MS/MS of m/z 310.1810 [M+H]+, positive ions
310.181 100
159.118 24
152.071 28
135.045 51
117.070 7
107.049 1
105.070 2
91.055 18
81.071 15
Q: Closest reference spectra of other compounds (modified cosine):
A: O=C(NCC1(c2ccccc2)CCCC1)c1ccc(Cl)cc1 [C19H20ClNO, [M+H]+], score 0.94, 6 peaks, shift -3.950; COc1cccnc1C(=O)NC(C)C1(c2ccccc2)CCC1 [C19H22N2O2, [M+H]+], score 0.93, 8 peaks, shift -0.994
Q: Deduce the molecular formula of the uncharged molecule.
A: C20H23NO2
Q: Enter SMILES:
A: CC1(c2ccccc2)CCC(NCc2ccc(C(=O)O)cc2)C1
Q: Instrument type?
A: Bruker timsTOF Pro 2
Q: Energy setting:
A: 20 eV
Q: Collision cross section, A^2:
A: 184.5
